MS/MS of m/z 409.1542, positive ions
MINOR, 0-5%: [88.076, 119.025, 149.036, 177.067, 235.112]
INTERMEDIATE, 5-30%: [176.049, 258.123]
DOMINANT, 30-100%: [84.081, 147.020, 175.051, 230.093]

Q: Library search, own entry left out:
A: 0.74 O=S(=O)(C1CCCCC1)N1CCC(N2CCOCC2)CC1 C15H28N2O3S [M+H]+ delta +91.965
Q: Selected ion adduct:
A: [M+H]+
Q: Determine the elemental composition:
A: C18H24N4O5S
Q: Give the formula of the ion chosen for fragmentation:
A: C18H25N4O5S+
Q: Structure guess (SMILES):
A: CCc1noc2ncc(C(=O)N3CCCC(S(=O)(=O)N4CCOCC4)C3)cc12
Q: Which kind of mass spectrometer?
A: Bruker timsTOF Pro 2
Q: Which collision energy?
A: 40 eV
Q: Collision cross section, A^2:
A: 195.1
